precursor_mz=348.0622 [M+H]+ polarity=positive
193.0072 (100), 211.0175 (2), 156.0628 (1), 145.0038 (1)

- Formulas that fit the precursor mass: C24H7F2N (+0.8 ppm), C16H11F2N3O2S (+2.6 ppm), C10H13N5O7S (+3.9 ppm), C12H17ClF3NO3S (-5.9 ppm), C14H10F5N3S (+9.7 ppm); 109 CHNOPSFCl formulas within 10 ppm
- Predicted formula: C16H11F2N3O2S
- Annotate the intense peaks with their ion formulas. 193.0072 C8H5N2O2S+
- Structure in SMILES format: c1c(F)cc(F)c2c1N(C(=O)c1cc(C#N)c(SC)[nH]c1=O)CC2
- Instrument: Bruker timsTOF Pro 2
- Energy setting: 20 eV
- Collision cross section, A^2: 178.7
